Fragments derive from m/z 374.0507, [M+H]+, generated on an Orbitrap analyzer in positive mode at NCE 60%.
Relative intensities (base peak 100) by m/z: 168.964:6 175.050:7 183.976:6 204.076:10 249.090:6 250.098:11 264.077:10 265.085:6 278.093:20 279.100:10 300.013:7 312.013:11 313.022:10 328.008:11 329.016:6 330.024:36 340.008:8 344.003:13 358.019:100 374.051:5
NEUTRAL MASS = 373.0426
PRECURSOR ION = C17H17BrN3O2+
FRAGMENTS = 358.019 C16H13BrN3O2+; 344.003 C15H11BrN3O2+; 330.024 C15H13BrN3O+; 328.008 C15H11BrN3O+; 278.093 C16H12N3O2+
FORMULA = C17H16BrN3O2
RDBE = 11
GROUPS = methoxy; aniline nitrogen; benzene ring; pyrimidine; aryl bromide
SMILES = c1(OC)cc2c(N(C)c3cccc(Br)c3)ncnc2cc1OC
NAME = EBE-A22
